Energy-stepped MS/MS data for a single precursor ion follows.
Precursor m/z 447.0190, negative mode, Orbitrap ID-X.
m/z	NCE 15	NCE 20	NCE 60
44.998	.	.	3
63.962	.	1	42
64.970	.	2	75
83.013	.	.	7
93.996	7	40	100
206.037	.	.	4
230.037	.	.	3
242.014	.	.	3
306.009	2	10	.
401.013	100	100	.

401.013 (C16H15Cl2N2O4S-) rules the low-energy spectrum, and 93.996 (CH4NO2S-) rules the high-energy one.
- What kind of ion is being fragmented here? [M+HCOO]-
- Write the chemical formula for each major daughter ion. 401.013 C16H15Cl2N2O4S-; 306.009 C15H10Cl2NO2-; 93.996 CH4NO2S-; 64.970 HO2S-; 63.962 O2S-
- Which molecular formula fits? C16H16Cl2N2O4S
- Annotated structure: CNS(=O)(=O)c1cc(C(=O)N2CCc3c(Cl)cc(Cl)cc3C2)c(C)o1
- Name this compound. 4-(5,7-dichloro-1,2,3,4-tetrahydroisoquinoline-2-carbonyl)-N,5-dimethylfuran-2-sulfonamide
